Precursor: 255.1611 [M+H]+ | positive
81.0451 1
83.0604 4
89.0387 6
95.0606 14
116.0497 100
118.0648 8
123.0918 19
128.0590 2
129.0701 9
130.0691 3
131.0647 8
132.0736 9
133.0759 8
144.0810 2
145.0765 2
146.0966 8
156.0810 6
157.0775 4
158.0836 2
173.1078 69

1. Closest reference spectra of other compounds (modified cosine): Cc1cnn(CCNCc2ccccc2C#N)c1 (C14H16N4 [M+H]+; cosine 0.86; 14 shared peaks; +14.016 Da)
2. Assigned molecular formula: C15H18N4
3. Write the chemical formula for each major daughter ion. 173.1078 C11H13N2+, 123.0918 C7H11N2+, 116.0497 C8H6N+
4. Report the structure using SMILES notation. Cc1cnn(CC(C)NCc2ccccc2C#N)c1
5. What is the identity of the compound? 2-({[1-(4-methyl-1H-pyrazol-1-yl)propan-2-yl]amino}methyl)benzonitrile
6. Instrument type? Bruker timsTOF Pro 2
7. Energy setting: 40 eV
8. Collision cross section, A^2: 157.6
